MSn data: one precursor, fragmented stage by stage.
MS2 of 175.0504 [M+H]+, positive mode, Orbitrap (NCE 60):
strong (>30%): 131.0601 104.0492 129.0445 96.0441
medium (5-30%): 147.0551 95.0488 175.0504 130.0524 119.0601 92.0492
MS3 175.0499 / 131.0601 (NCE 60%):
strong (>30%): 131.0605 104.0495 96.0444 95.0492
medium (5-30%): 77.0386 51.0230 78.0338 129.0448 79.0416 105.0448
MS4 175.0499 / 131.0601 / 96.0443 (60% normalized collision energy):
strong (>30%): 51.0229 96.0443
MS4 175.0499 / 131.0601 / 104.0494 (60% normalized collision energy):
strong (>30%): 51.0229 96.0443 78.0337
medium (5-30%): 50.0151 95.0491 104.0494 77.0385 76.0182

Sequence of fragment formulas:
C9H7N2O2+, minus CO2 gives C8H7N2+, minus CHN gives C7H6N+
{"formula": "C9H6N2O2", "smiles": "O=C(O)c1cnc2cnccc2c1", "name": "1,7-NAPHTHYRIDINE-3-CARBOXYLIC ACID"}
